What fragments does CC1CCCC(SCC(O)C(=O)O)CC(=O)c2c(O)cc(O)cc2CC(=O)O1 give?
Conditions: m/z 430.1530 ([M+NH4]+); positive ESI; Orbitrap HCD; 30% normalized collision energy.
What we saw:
81.070 215
95.086 188
123.044 267
123.080 824
169.050 473
195.029 237
203.074 240
245.085 999
